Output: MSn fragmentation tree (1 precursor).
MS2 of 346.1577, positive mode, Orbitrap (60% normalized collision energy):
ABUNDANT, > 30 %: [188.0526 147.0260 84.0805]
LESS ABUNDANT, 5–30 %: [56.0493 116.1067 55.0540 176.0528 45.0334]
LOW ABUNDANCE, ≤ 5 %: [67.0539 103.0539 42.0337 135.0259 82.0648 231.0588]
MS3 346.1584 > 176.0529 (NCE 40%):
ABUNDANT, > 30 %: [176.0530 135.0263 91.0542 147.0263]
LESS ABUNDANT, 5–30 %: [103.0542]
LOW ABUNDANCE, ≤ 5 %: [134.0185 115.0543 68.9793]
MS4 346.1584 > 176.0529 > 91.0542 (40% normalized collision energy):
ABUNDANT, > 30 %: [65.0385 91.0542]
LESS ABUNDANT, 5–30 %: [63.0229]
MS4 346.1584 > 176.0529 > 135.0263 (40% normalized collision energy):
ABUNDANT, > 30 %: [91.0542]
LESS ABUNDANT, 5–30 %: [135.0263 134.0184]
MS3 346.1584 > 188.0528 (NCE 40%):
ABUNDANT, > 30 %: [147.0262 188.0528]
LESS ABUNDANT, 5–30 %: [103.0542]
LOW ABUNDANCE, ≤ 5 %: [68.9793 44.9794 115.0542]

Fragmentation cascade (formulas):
C18H24N3O2S+ -(C8H14N2O2)-> C10H10NS+ -(C3H3NS)-> C7H7+
C18H24N3O2S+ -(C8H14N2O2)-> C10H10NS+ -(C2H3N)-> C8H7S+
C18H24N3O2S+ -(C7H14N2O2)-> C11H10NS+
Adduct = [M+H]+
Formula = C18H23N3O2S
Smiles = COCC1CCN(C(=O)NCc2ccc(-c3csc(C)n3)cc2)C1
